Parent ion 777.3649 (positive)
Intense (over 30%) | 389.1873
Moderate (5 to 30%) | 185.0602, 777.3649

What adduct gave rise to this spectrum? [2M+H]+. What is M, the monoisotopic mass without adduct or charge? 388.1787. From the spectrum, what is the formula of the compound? C24H24N2O3. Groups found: amide, lactam, methoxy, benzene ring. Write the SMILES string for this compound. COc1ccc(C(=O)NCC2CC(=O)N(C)C2c2ccccc2)c2ccccc12. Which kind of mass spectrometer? Bruker timsTOF Pro 2. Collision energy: 20 eV. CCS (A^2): 277.5.
